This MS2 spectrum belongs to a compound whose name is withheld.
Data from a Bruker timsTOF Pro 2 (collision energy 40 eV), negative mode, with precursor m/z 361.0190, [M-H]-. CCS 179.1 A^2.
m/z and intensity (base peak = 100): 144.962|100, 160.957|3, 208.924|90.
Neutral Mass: 362.0259
Precursor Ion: C14H15Cl2N2O3S-
Fragments: 208.924 C6H3Cl2O2S-; 144.962 C6H3Cl2-
Formula: C14H16Cl2N2O3S
Rdbe: 7
Groups: sulfone, benzene ring, aryl chloride
Smiles: CC(c1nc(C(C)(C)C)no1)S(=O)(=O)c1ccc(Cl)c(Cl)c1
Name: 3-tert-butyl-5-[1-(3,4-dichlorobenzenesulfonyl)ethyl]-1,2,4-oxadiazole
